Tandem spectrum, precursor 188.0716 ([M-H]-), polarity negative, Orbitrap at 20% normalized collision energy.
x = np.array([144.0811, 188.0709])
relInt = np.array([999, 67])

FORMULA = C11H11NO2
RDBE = 7
SMILES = Cc1ccc2[nH]c(C(=O)O)c(C)c2c1
